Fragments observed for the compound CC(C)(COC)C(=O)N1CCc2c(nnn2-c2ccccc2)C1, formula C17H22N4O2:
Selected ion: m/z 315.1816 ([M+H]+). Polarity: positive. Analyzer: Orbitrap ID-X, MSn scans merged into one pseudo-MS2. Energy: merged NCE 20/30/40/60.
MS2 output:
strong (>30%): 89.0386 117.0574 128.0496 128.0621 129.0699 156.0808 172.0870 201.1136
